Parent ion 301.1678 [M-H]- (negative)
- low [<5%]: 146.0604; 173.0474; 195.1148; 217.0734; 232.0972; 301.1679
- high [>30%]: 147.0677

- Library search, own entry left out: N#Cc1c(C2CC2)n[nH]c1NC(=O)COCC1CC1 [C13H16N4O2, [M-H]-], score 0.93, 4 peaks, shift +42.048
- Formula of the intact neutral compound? C16H22N4O2
- Any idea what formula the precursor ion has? C16H21N4O2-
- Translate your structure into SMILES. CCC(OC1CCCC1)C(=O)Nc1[nH]nc(C2CC2)c1C#N
- Instrument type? Bruker timsTOF Pro 2
- Energy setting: 40 eV
